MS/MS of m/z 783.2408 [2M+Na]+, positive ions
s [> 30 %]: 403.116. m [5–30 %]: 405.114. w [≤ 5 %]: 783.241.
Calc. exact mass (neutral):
380.1251
Neutral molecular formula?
C17H21ClN4O4
Ring/double-bond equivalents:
9
Instrument:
Bruker timsTOF Pro 2
CE:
stepped 20/40/60 eV
Collision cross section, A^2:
275.0
